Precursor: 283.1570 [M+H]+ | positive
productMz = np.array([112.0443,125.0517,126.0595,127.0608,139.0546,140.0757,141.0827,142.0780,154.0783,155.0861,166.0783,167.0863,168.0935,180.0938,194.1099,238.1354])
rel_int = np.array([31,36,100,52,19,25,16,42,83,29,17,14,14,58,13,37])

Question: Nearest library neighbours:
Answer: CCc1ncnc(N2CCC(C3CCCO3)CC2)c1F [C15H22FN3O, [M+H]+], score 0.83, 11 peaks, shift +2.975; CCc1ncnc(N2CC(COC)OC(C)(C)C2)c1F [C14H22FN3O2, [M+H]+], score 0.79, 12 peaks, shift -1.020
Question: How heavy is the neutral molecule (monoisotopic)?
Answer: 282.1492
Question: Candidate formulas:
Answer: C13H19FN4O2 (+1.8 ppm), C10H20F2N4O3 (-2.2 ppm), C12H24ClFN2O2 (-4.6 ppm); 16 CHNOPSFCl formulas within 10 ppm
Question: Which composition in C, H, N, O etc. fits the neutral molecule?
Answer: C13H19FN4O2
Question: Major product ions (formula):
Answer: 238.1354 C12H17FN3O+, 180.0938 C9H11FN3+, 166.0783 C8H9FN3+, 154.0783 C7H9FN3+, 142.0780 C6H9FN3+, 126.0595 C6H7FN2+, 125.0517 C6H6FN2+, 112.0443 C5H5FN2+
Question: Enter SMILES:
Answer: CCc1ncnc(N2CCC(C(O)C(N)=O)CC2)c1F
Question: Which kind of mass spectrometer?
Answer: Bruker timsTOF Pro 2
Question: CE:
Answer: 60 eV
Question: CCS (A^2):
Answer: 164.7
